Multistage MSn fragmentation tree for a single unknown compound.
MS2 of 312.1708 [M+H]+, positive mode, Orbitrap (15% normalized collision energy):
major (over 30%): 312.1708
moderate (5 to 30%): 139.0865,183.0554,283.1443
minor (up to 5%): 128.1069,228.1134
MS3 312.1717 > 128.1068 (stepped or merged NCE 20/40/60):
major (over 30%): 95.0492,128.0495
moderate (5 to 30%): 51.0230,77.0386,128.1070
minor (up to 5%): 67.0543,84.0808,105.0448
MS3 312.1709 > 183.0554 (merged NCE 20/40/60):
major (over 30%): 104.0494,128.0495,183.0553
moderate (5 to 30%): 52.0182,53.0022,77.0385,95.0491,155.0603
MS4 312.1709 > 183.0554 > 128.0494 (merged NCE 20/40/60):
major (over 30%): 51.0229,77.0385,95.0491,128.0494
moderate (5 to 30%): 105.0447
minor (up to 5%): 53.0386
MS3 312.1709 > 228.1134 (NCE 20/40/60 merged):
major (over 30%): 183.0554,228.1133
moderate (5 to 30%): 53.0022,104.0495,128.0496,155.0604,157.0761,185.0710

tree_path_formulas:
C18H22N3O2+ -(C11H8N2O)-> C7H14NO+
C18H22N3O2+ -(C7H15NO)-> C11H7N2O+ -(C2HNO)-> C9H6N+
C18H22N3O2+ -(C5H8O)-> C13H14N3O+
FORMULA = C18H21N3O2
SMILES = CCN(CC1CCCO1)C(=O)c1cnc(-c2ccccc2)nc1
